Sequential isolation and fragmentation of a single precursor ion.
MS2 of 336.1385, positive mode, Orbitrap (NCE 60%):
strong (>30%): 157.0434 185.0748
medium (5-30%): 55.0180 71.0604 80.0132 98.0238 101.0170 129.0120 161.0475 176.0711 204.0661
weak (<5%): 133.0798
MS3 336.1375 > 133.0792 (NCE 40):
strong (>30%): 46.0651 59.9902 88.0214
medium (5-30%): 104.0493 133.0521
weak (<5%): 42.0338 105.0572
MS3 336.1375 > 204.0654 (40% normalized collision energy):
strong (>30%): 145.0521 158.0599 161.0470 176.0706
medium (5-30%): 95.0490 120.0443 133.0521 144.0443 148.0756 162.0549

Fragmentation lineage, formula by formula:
C16H22N3O3S+ -(C11H9NO3)-> C5H13N2S+
C16H22N3O3S+ -(C5H12N2S)-> C11H10NO3+
adduct: [M+H]+
formula: C16H21N3O3S
smiles: CCN=C1SC(C(=O)Nc2ccccc2OC)CC(=O)N1CC
name: 3-ethyl-2-(ethylimino)-N-(2-methoxyphenyl)-4-oxo-1,3-thiazinane-6-carboxamide
